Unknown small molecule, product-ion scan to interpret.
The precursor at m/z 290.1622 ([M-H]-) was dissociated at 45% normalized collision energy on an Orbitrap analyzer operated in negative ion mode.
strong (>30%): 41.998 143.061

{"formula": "C14H21N5O2", "smiles": "CN(C)C(=O)c1cc(NC(=O)N2CC(N(C)C)C2)ccn1"}
